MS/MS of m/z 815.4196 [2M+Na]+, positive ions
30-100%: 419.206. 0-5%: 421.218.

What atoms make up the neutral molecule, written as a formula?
C22H28N4O3
Write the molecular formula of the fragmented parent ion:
C44H56N8NaO6+
Instrument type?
Bruker timsTOF Pro 2
Which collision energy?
60 eV
Collision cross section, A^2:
286.5
